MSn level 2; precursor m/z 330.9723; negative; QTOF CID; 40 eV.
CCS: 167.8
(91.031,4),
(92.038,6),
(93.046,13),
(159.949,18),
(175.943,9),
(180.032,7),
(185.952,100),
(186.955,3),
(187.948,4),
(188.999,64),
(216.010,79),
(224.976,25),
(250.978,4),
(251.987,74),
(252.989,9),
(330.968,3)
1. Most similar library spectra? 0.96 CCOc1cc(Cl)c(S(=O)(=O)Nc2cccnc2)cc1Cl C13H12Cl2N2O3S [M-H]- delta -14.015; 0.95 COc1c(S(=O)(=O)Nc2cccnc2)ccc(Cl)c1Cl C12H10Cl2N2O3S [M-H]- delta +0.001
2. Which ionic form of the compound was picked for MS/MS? [M-H]-
3. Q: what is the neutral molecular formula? C12H10Cl2N2O3S
4. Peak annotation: 251.987 C11H7ClNO2S-, 159.949 C6H2Cl2O-, 93.046 C5H5N2-
5. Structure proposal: c1(Cl)cc(OC)c(Cl)cc1S(=O)(=O)Nc1cccnc1
6. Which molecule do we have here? 2,5-dichloro-4-methoxy-N-(pyridin-3-yl)benzene-1-sulfonamide
